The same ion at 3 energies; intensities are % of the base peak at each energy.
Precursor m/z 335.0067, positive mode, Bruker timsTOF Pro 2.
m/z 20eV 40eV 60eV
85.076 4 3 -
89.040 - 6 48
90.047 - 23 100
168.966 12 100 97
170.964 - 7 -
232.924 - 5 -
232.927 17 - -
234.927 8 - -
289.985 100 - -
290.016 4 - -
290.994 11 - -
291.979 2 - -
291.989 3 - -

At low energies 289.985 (C10H13BrNO2S+) dominates the spectrum; 90.047 (C7H6+) does so at high energies.
ADDUCT: [M+H]+
FORMULA: C11H15BrN2O3S
SMILES: CCN(CC(N)=O)S(=O)(=O)c1cc(C)cc(Br)c1
NAME: 2-(N-ethyl-3-bromo-5-methylbenzenesulfonamido)acetamide
